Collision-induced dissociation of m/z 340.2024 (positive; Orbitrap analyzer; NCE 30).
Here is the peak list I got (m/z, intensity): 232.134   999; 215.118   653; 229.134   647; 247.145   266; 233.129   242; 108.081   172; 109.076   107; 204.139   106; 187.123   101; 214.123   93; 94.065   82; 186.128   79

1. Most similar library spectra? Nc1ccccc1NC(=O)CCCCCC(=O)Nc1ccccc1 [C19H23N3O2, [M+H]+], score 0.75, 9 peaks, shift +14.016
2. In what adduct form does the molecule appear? [M+H]+
3. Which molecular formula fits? C20H25N3O2
4. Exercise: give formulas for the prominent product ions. 247.145 C14H19N2O2+, 233.129 C13H17N2O2+, 232.134 C14H18NO2+, 229.134 C14H17N2O+, 215.118 C13H15N2O+, 204.139 C13H18NO+, 109.076 C6H9N2+, 108.081 C7H10N+
